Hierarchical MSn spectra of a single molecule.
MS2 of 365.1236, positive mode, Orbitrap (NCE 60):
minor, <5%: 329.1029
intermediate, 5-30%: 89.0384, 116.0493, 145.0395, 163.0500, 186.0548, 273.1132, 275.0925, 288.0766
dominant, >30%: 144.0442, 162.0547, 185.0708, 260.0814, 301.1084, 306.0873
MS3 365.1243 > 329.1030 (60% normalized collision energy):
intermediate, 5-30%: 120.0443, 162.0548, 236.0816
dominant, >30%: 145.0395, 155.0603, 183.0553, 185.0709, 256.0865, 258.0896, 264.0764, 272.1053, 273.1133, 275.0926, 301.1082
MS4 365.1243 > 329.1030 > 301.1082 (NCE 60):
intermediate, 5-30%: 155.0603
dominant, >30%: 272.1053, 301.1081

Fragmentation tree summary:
C19H17N4O4+ -(H4O2)-> C19H13N4O2+ -(CO)-> C18H13N4O+
Identify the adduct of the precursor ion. [M+H]+. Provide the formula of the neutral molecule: C19H16N4O4. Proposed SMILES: Cc1cc(Nc2ccccc2C(=O)O)nc(Nc2cccc(C(=O)O)c2)n1.
